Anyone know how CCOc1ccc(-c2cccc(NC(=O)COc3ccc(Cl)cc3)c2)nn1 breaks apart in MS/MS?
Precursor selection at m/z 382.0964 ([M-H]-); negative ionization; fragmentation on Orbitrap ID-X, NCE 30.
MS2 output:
61.9877:25 126.0109:27 126.9950:999[C6H4ClO-] 166.9897:20[C8H4ClO2-] 214.0977:35[C12H12N3O-] 215.0816:221 255.0771:21[C14H11N2O3-] 296.0586:24 324.0901:889[C18H15ClN3O-] 382.0959:56[C20H17ClN3O3-]
